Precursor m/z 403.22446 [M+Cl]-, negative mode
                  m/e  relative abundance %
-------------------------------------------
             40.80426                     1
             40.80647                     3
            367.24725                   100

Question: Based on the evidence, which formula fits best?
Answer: C21H36O5
Question: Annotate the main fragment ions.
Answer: 367.24725 C21H35O5-
Question: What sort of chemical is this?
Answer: Lipids and lipid-like molecules > Fatty Acyls > Eicosanoids
Question: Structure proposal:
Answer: CCCCCC(C)(O)C=CC1C(O)CC(O)C1CC=CCCCC(=O)O
Question: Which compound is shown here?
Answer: Carboprost
Question: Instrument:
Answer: Orbitrap ID-X
Question: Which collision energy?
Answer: 15% (normalized)
